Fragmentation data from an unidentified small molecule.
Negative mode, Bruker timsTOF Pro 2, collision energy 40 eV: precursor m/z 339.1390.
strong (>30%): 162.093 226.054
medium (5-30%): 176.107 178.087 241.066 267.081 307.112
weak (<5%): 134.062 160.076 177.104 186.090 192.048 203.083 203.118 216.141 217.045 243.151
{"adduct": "[M-H]-", "formula": "C16H24N2O4S", "groups": "amide, methoxy, sulfonamide, benzene ring", "smiles": "CCN(C)C(=O)c1cccc(S(=O)(=O)NC2CCC2COC)c1"}
